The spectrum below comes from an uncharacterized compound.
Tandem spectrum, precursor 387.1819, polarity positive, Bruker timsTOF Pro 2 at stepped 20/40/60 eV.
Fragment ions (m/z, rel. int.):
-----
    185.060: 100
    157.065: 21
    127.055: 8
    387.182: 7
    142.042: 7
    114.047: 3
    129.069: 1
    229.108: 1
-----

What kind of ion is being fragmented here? [M+H]+. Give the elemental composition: C23H22N4O2. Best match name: 1-(4-methoxynaphthalene-1-carbonyl)-4-{[1,2,4]triazolo[4,3-a]pyridin-3-yl}piperidine. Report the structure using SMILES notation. C1CN(C(=O)c2ccc(OC)c3ccccc23)CCC1c1nnc2ccccn12.
